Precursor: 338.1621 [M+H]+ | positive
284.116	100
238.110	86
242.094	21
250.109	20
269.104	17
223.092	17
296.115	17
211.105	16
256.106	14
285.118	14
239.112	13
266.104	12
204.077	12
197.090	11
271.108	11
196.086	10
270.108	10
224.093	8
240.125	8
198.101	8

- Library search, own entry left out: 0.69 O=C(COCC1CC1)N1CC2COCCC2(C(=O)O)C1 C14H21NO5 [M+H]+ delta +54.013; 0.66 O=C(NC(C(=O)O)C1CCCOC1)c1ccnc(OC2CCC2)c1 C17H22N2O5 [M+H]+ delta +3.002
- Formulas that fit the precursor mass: C15H20FN5O3 (-0.6 ppm), C10H21ClFN9O (+2.0 ppm), C18H19N5O2 (+2.8 ppm); 36 CHNOPSFCl formulas within 10 ppm
- what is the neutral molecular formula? C18H19N5O2
- Precursor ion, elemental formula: C18H20N5O2+
- Structure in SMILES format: Cc1nn(C)c2nc(C=Cc3ccnn3CC3CC3)cc(C(=O)O)c12
- Instrument: Bruker timsTOF Pro 2
- Which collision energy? 40 eV
- CCS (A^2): 190.6
